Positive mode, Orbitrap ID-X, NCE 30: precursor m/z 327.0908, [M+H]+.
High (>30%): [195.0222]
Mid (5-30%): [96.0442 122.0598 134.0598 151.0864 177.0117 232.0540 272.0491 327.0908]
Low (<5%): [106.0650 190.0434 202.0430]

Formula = C16H14N4O2S
Smiles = O(c1cccnc1)C1CN(C(=O)c2cc(-c3cccs3)[nH]n2)C1
